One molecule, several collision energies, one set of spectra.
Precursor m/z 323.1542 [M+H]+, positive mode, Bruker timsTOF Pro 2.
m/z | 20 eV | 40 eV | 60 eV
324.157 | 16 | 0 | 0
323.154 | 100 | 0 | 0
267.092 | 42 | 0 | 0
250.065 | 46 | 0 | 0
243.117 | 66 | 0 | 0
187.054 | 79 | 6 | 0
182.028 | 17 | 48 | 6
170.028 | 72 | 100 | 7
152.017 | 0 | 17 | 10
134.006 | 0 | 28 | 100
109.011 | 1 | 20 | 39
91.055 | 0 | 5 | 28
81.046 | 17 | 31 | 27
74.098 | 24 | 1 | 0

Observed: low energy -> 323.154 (C15H23N4O2S+) base peak; high energy -> 134.006 (C7H4NS+) base peak.
Question: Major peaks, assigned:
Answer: 267.092 C11H15N4O2S+, 250.065 C11H12N3O2S+, 243.117 C11H19N2O2S+, 182.028 C8H8NO2S+, 170.028 C7H8NO2S+, 152.017 C7H6NOS+, 134.006 C7H4NS+, 109.011 C6H5S+
Question: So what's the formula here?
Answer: C15H22N4O2S
Question: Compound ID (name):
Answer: N-tert-butyl-2-({[(1H-imidazol-2-yl)methyl]amino}methyl)benzene-1-sulfonamide
Question: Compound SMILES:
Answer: N(Cc1ncc[nH]1)Cc1ccccc1S(=O)(=O)NC(C)(C)C
